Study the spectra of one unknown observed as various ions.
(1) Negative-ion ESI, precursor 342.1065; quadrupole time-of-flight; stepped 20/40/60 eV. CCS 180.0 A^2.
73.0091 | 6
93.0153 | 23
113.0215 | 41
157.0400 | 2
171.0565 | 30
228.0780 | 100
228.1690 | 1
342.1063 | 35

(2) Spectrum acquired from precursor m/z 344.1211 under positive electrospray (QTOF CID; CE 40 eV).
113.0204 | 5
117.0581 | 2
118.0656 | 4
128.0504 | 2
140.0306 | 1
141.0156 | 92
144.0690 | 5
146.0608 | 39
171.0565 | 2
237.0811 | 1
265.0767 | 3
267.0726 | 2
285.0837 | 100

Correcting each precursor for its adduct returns 343.1138 from 342.1065 as [M-H]-; 343.1138 from 344.1211 as [M+H]+.
- Molecular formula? C18H15F2N3O2
- Can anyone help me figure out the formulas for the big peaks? from the [M-H]- precursor, 228.0780 C12H10N3O2-; 171.0565 C10H7N2O-; 113.0215 C6H3F2-
- Annotated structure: CNC(=O)Cn1ccc2ccc(NC(=O)c3cccc(F)c3F)cc21
